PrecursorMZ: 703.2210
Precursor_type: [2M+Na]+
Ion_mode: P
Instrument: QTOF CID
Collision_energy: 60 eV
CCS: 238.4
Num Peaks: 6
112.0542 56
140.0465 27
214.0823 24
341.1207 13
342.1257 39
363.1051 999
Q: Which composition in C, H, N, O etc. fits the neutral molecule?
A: C15H15F3N4O2
Q: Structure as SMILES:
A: Cn1cnn(CC(=O)N2CCCc3c2cccc3C(F)(F)F)c1=O
